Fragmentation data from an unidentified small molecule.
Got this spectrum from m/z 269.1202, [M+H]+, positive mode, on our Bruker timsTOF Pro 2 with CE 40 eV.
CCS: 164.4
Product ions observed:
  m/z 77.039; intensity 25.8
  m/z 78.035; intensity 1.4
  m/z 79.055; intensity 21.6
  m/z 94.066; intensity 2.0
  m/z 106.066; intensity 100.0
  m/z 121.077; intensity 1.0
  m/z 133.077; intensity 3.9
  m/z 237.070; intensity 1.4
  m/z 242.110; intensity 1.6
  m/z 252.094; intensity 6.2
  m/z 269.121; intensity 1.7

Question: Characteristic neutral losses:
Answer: H3N (ammonia) to 252.094
Question: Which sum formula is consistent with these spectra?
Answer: C15H13FN4
Question: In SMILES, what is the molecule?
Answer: Cc1cncc(CNc2ncnc3c(F)cccc23)c1
